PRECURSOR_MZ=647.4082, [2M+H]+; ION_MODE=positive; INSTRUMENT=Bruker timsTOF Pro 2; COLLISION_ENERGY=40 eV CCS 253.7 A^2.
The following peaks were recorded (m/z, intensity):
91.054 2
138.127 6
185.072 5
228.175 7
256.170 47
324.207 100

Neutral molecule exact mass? 323.1998. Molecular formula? C20H25N3O. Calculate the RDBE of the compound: 10. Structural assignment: O=C(c1ccc(Cn2cccn2)cc1)N1CCCC2CCCCC21.
